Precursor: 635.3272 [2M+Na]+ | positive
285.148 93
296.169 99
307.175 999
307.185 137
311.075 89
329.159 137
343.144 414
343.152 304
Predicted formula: C15H22N4O3. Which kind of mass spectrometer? Bruker timsTOF Pro 2. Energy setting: 20 eV. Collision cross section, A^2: 240.6.
